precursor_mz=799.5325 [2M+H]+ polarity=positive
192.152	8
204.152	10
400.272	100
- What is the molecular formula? C22H33N5O2
- Write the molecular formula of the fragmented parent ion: C44H67N10O4+
- functional_groups: tertiary amine; urea; pyridine; piperazine; pyrrolidine
- Enter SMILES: C1OCC2C1N(C(=O)NCc1ccc(N3CCN(CC)CC3)nc1)CC21CCC1
- Instrument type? Bruker timsTOF Pro 2
- CE: 40 eV
- Collision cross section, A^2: 285.9
